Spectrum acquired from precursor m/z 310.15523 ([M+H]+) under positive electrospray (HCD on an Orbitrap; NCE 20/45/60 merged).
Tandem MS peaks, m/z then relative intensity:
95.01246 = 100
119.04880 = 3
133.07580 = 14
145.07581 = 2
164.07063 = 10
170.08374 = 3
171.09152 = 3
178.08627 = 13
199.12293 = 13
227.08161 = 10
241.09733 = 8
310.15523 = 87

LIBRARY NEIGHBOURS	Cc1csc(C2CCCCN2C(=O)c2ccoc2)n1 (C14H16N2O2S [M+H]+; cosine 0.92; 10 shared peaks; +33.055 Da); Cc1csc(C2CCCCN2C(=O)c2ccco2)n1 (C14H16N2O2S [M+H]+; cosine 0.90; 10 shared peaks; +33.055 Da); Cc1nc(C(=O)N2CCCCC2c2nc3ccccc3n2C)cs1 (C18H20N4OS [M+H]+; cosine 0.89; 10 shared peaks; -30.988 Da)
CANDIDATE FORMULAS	C9H21FN7O2P (+0.4 ppm), C18H19N3O2 (+0.7 ppm), C12H25Cl2N5 (-2.4 ppm), C15H23ClF3N (+2.7 ppm), C13H19F4N3O (+4.9 ppm); 14 CHNOPSFCl formulas within 5 ppm
FORMULA	C18H19N3O2
SMILES	c1ccc(C(=O)N2CCCCC2c2nc3ccccc3n2C)o1
